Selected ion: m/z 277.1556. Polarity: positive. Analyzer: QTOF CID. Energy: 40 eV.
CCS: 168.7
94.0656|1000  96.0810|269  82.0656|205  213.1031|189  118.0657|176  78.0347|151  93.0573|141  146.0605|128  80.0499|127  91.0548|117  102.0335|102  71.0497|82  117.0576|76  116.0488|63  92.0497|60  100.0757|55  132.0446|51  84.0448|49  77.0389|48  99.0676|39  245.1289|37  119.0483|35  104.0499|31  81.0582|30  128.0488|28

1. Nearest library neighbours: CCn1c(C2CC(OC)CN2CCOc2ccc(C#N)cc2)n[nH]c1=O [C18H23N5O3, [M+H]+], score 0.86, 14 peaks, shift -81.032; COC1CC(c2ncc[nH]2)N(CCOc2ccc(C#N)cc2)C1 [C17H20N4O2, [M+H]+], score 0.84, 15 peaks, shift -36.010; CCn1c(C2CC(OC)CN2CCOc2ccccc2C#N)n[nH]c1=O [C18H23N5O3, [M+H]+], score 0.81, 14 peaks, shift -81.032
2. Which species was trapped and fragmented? [M+H]+
3. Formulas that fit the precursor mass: C13H25O4P (-2.6 ppm), C15H20N2O3 (+3.4 ppm), C15H23ClF2 (+9.7 ppm), C10H18F2N6O (-9.7 ppm); 15 CHNOPSFCl formulas within 10 ppm
4. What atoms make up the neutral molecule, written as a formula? C15H20N2O3
5. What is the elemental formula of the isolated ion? C15H21N2O3+
6. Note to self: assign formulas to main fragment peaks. 213.1031 C13H13N2O+; 146.0605 C9H8NO+; 118.0657 C8H8N+; 96.0810 C6H10N+; 94.0656 C6H8N+; 93.0573 C6H7N+; 82.0656 C5H8N+; 78.0347 C5H4N+
7. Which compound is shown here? 3-[2-(3,4-dimethoxypyrrolidin-1-yl)ethoxy]benzonitrile
8. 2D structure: COC1CN(CCOc2cccc(C#N)c2)CC1OC
